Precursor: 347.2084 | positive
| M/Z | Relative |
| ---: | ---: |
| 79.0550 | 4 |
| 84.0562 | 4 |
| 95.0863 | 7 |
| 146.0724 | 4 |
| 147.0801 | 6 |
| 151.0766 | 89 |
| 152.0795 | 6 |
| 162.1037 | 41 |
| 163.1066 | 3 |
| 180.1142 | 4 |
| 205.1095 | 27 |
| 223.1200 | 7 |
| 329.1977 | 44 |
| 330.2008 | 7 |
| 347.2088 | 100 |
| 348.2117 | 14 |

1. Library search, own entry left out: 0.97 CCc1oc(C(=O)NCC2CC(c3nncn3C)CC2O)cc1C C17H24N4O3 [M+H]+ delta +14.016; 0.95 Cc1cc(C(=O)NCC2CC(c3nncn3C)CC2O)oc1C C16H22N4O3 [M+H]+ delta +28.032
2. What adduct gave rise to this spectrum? [M+H]+
3. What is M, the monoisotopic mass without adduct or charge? 346.2005
4. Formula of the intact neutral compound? C18H26N4O3
5. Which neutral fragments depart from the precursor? H2O (water) to 329.1977
6. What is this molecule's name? 4,5-diethyl-N-{[(1R,2R,4S)-2-hydroxy-4-(4-methyl-4H-1,2,4-triazol-3-yl)cyclopentyl]methyl}furan-2-carboxamide
7. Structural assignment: CCc1cc(C(=O)NCC2CC(c3nncn3C)CC2O)oc1CC
8. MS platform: Bruker timsTOF Pro 2
9. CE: stepped 20/40/60 eV
10. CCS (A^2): 190.5
